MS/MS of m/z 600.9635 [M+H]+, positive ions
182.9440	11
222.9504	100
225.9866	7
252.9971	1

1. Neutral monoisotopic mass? 599.9563
2. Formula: C25H19Br2ClN4O2
3. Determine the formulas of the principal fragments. 225.9866 C9H9BrNO+, 222.9504 C8H4BrN2O+, 182.9440 C7H4BrO+
4. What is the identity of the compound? eIF4A3-IN-2
5. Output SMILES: O=C(c1cnn2cc(Br)ccc12)N1CCN(C(=O)c2ccc(Br)cc2)C(c2ccc(Cl)cc2)C1
6. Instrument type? Orbitrap ID-X
7. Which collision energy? NCE 20
